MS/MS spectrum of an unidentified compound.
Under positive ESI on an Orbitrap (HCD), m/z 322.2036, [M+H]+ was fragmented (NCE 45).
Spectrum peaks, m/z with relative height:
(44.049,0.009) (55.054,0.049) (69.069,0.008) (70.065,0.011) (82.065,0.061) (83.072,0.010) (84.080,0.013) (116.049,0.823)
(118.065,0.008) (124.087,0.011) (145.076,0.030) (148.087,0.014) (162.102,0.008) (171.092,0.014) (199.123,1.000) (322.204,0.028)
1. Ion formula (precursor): C19H24N5+
2. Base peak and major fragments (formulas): 199.123 C13H15N2+, 145.076 C9H9N2+, 116.049 C8H6N+, 82.065 C5H8N+, 55.054 C4H7+
3. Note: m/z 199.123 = C13H15N2+
4. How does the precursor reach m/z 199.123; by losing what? C6H9N3
5. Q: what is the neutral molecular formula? C19H23N5
6. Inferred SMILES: Cc1cnc(N(C)C2CCCN(Cc3cccc(C#N)c3)C2)nc1
